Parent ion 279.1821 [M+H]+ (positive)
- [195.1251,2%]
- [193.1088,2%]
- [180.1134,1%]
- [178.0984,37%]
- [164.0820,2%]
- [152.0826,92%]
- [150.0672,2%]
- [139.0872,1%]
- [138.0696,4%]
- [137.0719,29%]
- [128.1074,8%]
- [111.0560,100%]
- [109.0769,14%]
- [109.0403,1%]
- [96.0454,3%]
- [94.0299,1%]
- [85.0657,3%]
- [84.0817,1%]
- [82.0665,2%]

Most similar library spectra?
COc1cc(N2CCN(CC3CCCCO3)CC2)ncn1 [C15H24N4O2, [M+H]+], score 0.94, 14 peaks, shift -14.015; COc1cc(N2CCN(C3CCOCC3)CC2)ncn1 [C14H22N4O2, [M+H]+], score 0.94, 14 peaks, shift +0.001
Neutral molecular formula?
C14H22N4O2
Groups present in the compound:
methoxy; tertiary amine; piperazine; pyrimidine
Deduced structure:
COc1cc(N2CCN(CC3CCCO3)CC2)ncn1
Instrument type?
Bruker timsTOF Pro 2
Which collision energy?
40 eV
CCS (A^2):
169.4
